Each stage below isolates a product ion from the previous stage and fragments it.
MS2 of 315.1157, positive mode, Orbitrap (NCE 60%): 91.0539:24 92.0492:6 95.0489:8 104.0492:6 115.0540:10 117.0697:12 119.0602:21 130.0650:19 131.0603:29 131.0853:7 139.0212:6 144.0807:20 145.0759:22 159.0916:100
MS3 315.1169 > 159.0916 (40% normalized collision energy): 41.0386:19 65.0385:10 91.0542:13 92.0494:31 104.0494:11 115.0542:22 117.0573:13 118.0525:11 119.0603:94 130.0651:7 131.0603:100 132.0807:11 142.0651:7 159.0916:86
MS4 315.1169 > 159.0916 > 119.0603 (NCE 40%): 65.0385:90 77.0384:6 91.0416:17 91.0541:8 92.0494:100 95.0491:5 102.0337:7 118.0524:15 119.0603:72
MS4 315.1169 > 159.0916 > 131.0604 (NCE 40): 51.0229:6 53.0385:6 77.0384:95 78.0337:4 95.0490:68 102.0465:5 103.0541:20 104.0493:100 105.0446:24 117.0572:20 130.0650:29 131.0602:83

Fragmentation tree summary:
C17H19N2O2S+ -(C7H8O2S)-> C10H11N2+ -(C3H4)-> C7H7N2+
C17H19N2O2S+ -(C7H8O2S)-> C10H11N2+ -(C2H4)-> C8H7N2+
Question: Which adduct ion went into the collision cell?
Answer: [M+H]+
Question: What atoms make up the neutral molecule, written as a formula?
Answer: C17H18N2O2S
Question: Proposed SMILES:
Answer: Cc1ccc(S(=O)(=O)NN=C(c2ccccc2)C2CC2)cc1
